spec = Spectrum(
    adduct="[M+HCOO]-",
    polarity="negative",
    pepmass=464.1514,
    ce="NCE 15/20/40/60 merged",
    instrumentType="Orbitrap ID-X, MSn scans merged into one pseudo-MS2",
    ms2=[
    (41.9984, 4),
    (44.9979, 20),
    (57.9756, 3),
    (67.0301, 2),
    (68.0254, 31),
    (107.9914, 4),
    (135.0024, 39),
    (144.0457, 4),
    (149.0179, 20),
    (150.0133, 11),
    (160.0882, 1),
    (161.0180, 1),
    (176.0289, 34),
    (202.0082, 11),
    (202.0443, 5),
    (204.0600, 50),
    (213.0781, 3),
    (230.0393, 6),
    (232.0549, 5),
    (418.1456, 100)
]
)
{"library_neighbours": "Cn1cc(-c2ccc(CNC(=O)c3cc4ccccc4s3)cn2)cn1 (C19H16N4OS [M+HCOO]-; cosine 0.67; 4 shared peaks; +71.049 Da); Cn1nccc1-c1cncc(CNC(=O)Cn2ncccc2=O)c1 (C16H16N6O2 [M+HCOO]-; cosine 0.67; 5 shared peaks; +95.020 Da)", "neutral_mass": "419.1528", "candidate_formulas": "C23H24F3NOS (+0.3 ppm), C21H21N7OS (+0.9 ppm), C16H31ClFNO6S (-3.0 ppm), C12H27ClFN7O4S (+3.4 ppm), C15H23F2N7O3S (-4.6 ppm); 72 CHNOPSFCl formulas within 5 ppm", "formula": "C21H21N7OS", "precursor_ion": "C22H22N7O3S-", "fragments": "418.1456 C21H20N7OS-, 204.0600 C10H10N3S-, 176.0289 C8H6N3S-, 135.0024 C6H3N2S-, 68.0254 C2H2N3-", "neutral_losses": "CH2O2 (formic acid from the adduct) to 418.1456", "smiles": "O=C(NCc1cccc(Cn2cncn2)c1)C1CCCN1c1ncnc2sccc12"}
